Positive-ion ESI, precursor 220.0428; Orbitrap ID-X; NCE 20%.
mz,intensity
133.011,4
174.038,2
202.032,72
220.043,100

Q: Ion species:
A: [M+H]+
Q: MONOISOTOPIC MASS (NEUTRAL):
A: 219.0354
Q: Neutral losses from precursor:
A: H2O (water) to 202.032
Q: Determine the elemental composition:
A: C11H9NO2S
Q: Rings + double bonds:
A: 8
Q: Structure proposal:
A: Cc1nc(-c2ccccc2)c(C(=O)O)s1
